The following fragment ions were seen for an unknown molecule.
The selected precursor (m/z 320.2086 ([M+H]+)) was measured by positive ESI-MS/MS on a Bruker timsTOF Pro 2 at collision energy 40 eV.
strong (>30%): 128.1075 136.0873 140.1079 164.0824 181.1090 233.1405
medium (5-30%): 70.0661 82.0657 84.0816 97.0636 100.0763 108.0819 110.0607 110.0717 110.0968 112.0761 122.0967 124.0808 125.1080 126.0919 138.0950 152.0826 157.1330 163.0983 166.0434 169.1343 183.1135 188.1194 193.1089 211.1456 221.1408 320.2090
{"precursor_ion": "C16H26N5O2+", "fragments": "181.1090 C8H13N4O+, 164.0824 C8H10N3O+, 136.0873 C7H10N3+", "formula": "C16H25N5O2", "groups": "amide; tertiary amine; morpholine", "smiles": "O=C(NCC1(N2CCOCC2)CC1)C1CCc2nnc(C)n2C1"}
